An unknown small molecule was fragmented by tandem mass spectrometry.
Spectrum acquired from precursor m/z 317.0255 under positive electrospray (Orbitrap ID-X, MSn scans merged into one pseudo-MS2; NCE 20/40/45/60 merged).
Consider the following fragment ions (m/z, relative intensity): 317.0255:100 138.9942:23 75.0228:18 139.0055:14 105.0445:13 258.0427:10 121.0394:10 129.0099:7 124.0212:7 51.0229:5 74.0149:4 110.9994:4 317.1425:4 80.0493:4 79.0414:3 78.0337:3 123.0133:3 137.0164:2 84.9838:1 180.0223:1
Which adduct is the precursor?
[M+H]+
Candidate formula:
C14H9ClN4OS
What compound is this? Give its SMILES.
O=C(Nc1nnc(-c2cccnc2)s1)c1ccc(Cl)cc1
